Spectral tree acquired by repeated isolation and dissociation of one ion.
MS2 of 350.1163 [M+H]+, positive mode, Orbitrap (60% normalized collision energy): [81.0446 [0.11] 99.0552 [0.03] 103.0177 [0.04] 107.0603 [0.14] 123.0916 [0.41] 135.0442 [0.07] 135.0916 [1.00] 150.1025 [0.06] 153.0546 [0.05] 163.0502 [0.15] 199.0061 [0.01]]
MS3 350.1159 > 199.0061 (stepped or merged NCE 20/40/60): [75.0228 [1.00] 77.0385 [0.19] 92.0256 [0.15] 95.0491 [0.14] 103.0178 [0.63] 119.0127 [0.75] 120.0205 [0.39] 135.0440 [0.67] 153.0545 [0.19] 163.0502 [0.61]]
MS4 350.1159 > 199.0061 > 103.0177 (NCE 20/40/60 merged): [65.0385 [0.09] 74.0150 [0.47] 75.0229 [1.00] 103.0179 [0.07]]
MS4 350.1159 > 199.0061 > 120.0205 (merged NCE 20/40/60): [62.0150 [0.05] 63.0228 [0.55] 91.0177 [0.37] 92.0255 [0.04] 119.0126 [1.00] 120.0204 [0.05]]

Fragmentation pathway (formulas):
C16H20N3O4S+ -(C8H13N3)-> C8H7O4S+ -(CH4O3S)-> C7H3O+
C16H20N3O4S+ -(C8H13N3)-> C8H7O4S+ -(CH3O2S)-> C7H4O2+
Formula: C16H19N3O4S
Smiles: COC(=O)c1ccc(S(=O)(=O)NCc2cnn3c2CCCC3)cc1
